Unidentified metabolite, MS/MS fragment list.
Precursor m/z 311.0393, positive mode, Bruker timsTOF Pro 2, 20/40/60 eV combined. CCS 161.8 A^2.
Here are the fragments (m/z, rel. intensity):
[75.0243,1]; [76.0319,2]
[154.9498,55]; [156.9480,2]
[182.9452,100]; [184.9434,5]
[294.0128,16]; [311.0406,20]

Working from [M+H]+: M = 311.0393 - 1.0073 = 310.0320 Da.
Allowing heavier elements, C13H15BrN2O2 fits at +1.1 ppm (RDBE 7).
The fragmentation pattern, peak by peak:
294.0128 C13H13BrNO2+, loss of ammonia (H3N)
182.9452 C7H4BrO+, loss of C6H12N2O
154.9498 C6H4Br+, loss of C7H12N2O2
Annotation: CC1CN(C(=O)c2ccc(Br)cc2)CC1C(N)=O, C13H15BrN2O2
